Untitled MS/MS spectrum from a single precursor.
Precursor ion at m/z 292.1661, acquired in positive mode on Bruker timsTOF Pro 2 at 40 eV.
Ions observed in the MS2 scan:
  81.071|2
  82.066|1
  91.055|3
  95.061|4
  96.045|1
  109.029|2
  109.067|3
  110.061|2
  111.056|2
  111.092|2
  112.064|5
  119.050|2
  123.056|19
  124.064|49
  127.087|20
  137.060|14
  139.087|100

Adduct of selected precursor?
[M+H]+
State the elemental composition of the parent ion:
C15H22N3O3+
Which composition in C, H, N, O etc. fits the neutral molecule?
C15H21N3O3
Degree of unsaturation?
7
Putative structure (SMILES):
COc1c(CNC(=O)c2occc2C(C)C)c(C)nn1C
